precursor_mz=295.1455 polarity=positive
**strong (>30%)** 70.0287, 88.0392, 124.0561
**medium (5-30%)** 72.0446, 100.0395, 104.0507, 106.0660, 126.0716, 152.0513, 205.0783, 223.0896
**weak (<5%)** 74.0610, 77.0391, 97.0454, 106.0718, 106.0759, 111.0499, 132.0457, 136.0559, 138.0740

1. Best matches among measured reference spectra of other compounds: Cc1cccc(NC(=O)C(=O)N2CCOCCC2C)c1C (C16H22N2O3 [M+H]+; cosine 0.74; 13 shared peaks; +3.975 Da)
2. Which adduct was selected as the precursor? [M+H]+
3. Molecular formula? C15H19FN2O3
4. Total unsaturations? 7
5. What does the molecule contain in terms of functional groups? amide; benzene ring; aryl fluoride
6. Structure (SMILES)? Cc1cccc(NC(=O)C(=O)N2CCOCCC2C)c1F
7. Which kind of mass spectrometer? Bruker timsTOF Pro 2
8. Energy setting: 40 eV
9. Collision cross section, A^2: 165.4
